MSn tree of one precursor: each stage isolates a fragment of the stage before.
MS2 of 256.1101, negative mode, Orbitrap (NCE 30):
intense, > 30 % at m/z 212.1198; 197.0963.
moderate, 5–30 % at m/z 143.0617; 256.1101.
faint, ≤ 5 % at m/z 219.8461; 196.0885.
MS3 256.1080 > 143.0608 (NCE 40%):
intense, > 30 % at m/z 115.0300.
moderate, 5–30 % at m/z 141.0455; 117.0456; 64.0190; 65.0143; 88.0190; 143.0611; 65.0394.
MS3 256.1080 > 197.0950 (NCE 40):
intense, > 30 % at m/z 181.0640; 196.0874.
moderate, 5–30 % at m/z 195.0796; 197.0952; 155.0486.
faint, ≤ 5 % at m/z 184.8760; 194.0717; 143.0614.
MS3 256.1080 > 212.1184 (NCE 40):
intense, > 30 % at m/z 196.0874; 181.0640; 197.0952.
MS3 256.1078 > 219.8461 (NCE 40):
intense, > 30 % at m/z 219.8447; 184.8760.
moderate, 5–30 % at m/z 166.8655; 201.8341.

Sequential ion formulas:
C14H14N3O2- -(C2H3O2)-> C12H11N3-
C14H14N3O2- -(CO2)-> C13H14N3-
adduct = [M-H]-
formula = C14H15N3O2
smiles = Cn1nc(C2CC2)c2c(C(=O)O)cc(C3CC3)nc21
